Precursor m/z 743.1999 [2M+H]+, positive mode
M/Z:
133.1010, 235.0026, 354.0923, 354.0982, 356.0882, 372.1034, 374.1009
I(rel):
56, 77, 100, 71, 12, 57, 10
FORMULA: C17H22ClNO4S
PRECURSOR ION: C34H45Cl2N2O8S2+
SMILES: COc1ccc(Cl)c(S(=O)(=O)N2CC3(CCOCC3)C2C2CC2)c1
NAME: 2-(2-chloro-5-methoxybenzenesulfonyl)-1-cyclopropyl-7-oxa-2-azaspiro[3.5]nonane
INSTRUMENT: Bruker timsTOF Pro 2
COLLISION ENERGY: 20 eV
CCS: 244.0
